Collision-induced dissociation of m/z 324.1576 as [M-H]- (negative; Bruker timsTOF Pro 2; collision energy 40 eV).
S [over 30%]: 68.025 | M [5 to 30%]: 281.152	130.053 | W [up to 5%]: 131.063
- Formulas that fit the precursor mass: C16H19N7O (-0.7 ppm), C15H29ClFNOS (+2.0 ppm), C14H29FNO2PS (+2.5 ppm); 31 CHNOPSFCl formulas within 10 ppm
- What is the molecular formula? C16H19N7O
- What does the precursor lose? CHNO (isocyanic acid) to 281.152
- What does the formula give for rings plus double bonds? 11
- Structure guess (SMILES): NC(=O)c1ncn(C2CCCN(Cc3cccc4cn[nH]c34)C2)n1
